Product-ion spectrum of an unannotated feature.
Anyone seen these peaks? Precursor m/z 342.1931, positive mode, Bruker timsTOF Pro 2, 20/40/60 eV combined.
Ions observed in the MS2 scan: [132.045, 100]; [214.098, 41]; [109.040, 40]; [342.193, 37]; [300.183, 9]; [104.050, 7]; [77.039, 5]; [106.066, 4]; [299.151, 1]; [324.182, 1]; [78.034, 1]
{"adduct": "[M+H]+", "formula": "C18H23N5O2", "smiles": "CC(=O)N1CCN(Cc2cccc(NC(=O)c3cnn(C)c3)c2)CC1"}
